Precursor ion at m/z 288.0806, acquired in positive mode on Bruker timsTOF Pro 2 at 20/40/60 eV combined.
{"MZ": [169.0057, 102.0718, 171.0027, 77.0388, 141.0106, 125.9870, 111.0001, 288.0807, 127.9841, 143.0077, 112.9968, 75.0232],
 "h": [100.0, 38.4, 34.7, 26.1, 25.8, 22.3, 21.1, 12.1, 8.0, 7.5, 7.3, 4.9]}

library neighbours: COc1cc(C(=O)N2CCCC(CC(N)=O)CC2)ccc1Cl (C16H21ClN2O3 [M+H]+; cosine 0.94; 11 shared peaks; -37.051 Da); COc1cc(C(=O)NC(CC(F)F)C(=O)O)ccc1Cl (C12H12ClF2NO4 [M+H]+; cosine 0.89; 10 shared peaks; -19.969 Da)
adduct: [M+H]+
formula: C13H15ClFNO3
groups: amide, alcohol, methoxy, benzene ring, pyrrolidine, aryl chloride
smiles: COc1cc(C(=O)N2CC(F)CC2CO)ccc1Cl
